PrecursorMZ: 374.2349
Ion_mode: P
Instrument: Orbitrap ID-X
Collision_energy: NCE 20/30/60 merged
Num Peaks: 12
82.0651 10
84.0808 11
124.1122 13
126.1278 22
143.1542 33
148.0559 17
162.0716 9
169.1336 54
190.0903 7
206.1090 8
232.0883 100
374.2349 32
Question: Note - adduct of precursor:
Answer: [M+H]+
Question: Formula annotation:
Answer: C20H28FN5O
Question: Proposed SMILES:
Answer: CCCN1CCC(CNC(=O)NCc2ccc(-n3ccnc3C)c(F)c2)C1
